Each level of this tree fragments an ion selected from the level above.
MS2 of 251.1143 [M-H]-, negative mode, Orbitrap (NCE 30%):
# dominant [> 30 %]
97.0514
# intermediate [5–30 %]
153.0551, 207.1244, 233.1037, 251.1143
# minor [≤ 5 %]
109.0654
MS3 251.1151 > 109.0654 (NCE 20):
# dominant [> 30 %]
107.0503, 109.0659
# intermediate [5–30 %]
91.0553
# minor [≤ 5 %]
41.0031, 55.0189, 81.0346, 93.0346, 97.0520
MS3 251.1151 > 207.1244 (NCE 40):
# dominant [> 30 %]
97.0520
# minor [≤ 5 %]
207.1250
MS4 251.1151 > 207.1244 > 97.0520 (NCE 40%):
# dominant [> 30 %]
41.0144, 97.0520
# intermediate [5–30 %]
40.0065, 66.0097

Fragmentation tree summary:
C11H15N4O3- -(C4H6N4O2)-> C7H9O-
C11H15N4O3- -(CO2)-> C10H15N4O- -(C7H10O)-> C3H5N4-
- Anyone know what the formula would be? C11H16N4O3
- Annotation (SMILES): Cc1nc(NC(=O)C2CCCC(C(=O)O)C2)n[nH]1
